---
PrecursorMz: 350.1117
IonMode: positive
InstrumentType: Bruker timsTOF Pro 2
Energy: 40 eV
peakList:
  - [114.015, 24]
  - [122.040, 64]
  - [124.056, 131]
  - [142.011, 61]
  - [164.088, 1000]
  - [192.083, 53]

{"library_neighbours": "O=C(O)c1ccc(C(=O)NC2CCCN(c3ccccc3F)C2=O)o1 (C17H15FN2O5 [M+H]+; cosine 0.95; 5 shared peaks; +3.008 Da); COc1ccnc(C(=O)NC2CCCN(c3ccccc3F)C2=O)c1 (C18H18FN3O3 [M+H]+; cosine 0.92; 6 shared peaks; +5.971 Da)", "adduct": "[M+H]+", "candidate_formulas": "C17H14F3N3O2 (+1.8 ppm), C15H25ClNO2PS (+3.5 ppm), C15H19N5OS2 (+3.8 ppm); 88 CHNOPSFCl formulas within 10 ppm", "formula": "C17H14F3N3O2", "smiles": "n1cc(F)cc(F)c1C(=O)NC1CCCN(c2ccccc2F)C1=O"}
